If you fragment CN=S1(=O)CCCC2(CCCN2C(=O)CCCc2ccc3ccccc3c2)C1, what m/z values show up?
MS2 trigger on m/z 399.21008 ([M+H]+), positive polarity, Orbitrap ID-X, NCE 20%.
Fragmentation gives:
peaks = [(122.09629,81,"C8H12N+"),(125.08324,39,"C7H11NO+"),(140.10681,25,"C8H14NO+"),(154.06834,45,"C8H12NS+"),(156.08392,31,"C8H14NS+"),(167.13009,101,"C10H17NO+"),(172.07894,512,"C8H14NOS+"),(180.13840,48,"C11H18NO+"),(197.09586,49,"C14H13O+"),(206.12859,117),(218.12856,159),(278.15338,32,"C19H20NO+"),(320.20061,600,"C22H26NO+"),(368.16639,61,"C22H26NO2S+"),(399.20972,1000,"C23H31N2O2S+")]
